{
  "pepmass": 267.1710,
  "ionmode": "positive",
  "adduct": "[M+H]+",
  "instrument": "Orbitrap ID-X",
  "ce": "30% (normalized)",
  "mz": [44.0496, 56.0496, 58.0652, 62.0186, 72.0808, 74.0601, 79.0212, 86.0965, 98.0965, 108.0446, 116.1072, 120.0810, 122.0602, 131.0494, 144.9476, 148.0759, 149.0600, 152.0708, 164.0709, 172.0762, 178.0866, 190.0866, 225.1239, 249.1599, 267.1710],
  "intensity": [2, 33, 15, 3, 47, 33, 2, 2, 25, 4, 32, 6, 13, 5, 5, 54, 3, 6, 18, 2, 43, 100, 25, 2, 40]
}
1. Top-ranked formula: C14H22N2O3
2. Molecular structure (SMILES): CC(=O)Nc1ccc(OCC(O)CNC(C)C)cc1
3. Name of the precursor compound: practolol
